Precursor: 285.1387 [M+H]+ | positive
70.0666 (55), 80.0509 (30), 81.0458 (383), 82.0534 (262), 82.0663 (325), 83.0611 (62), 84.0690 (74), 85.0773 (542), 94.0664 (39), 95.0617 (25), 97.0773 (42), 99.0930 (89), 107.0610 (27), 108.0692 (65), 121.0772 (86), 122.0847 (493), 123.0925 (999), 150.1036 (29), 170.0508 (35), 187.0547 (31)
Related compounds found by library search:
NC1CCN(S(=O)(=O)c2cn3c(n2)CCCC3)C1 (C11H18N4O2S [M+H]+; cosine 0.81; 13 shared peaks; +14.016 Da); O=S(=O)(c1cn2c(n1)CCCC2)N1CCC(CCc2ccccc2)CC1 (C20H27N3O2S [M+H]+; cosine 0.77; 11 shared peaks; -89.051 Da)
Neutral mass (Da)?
284.1307
Give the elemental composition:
C12H20N4O2S
Functional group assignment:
secondary amine; sulfonamide; piperazine; imidazole
Deduced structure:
O=S(=O)(c1cn2c(n1)CCCC2)N1CCNC(C)C1
Name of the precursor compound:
(3S)-1-{5H,6H,7H,8H-imidazo[1,2-a]pyridine-2-sulfonyl}-3-methylpiperazine
Which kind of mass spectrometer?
Bruker timsTOF Pro 2
Energy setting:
60 eV
CCS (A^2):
165.6
